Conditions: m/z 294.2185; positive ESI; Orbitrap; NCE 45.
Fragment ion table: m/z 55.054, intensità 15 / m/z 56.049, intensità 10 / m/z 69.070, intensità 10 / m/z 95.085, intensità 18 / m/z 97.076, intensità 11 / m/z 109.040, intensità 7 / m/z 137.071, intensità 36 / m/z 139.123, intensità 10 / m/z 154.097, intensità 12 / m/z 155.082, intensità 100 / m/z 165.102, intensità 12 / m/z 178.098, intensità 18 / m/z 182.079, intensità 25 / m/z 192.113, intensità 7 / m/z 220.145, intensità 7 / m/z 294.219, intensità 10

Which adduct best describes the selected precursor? [M+H]+. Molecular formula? C16H27N3O2. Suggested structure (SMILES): C1CC(NC(=O)c2cc(C(C)C)nn2CC)CC(C)(C)O1.
